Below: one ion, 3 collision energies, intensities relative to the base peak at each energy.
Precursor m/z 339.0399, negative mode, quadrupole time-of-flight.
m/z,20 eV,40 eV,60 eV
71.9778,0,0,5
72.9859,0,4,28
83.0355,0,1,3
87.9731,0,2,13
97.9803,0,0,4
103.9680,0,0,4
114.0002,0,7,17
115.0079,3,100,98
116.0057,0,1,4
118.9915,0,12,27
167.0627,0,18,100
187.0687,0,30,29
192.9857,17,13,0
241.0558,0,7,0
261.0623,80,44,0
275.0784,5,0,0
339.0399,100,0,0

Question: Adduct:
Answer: [M-H]-
Question: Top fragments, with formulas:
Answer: 261.0623 C9H11F2N4OS-; 192.9857 C3H5N4O2S2-; 115.0079 C2H3N4S-
Question: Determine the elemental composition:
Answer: C10H14F2N4O3S2
Question: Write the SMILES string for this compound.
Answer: CS(=O)(=O)Nc1nnc(NC(=O)C2CCCC(F)(F)C2)s1
